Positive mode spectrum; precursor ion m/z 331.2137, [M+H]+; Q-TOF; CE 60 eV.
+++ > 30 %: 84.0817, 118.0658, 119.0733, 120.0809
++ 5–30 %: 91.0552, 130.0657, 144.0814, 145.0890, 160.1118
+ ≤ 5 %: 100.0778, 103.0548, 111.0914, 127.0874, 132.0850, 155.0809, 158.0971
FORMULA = C18H26N4O2
SMILES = N1CCCCC(NC(=O)NCC(C)N2CCc3ccccc32)C1=O
